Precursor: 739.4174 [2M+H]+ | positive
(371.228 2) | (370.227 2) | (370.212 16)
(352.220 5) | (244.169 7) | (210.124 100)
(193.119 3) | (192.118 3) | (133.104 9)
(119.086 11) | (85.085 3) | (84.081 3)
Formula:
C21H27N3O3
Best-matching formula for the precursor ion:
C42H55N6O6+
Which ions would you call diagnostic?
84.081 = tetrahydropyridinium (piperidine type)
Output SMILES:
Cc1cc(C)cc(CCC(=O)N2CCC(n3ncc(C(=O)O)c3C)CC2)c1
Instrument:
Bruker timsTOF Pro 2
Energy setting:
60 eV
Collision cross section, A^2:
289.6
